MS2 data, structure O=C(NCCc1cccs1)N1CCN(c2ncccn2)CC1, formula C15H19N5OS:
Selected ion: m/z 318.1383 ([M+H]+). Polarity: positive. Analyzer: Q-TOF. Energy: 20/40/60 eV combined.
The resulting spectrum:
>30%	122.0718,165.1145
5-30%	79.0292,80.0495,95.0606,111.0268,148.0877,149.0832,191.0936
<5%	78.0340,81.0447,96.0568,133.0637
CCS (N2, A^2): 165.5
